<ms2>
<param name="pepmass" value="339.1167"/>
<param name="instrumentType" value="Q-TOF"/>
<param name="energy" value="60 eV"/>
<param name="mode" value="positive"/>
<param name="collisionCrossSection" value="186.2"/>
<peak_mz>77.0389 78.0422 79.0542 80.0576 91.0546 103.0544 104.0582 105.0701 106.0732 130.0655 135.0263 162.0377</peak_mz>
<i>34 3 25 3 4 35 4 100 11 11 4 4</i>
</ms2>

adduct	[M+H]+
candidate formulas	C13H23ClF4OS (0.0 ppm), C19H18N2O2S (+1.6 ppm), C10H18F4N2O6 (-2.0 ppm), C11H22F4N2OS2 (-4.6 ppm); 80 CHNOPSFCl formulas within 10 ppm
formula	C19H18N2O2S
smiles	Cc1ccccc1CNC(=O)Cn1cc(-c2ccccc2)sc1=O
